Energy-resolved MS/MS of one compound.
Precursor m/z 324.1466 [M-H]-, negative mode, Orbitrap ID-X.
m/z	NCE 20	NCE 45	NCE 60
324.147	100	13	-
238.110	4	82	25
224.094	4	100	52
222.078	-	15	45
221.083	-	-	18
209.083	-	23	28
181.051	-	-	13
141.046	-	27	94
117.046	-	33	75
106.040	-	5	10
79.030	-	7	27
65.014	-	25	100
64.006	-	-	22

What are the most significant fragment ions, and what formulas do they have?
238.110 C13H12N5-; 224.094 C12H10N5-; 222.078 C12H8N5-; 221.083 C13H9N4-; 209.083 C12H9N4-
Provide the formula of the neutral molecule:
C17H19N5O2
Deduced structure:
Cc1nc(NCC2(O)CCOC2)c2cnn(-c3ccccc3)c2n1
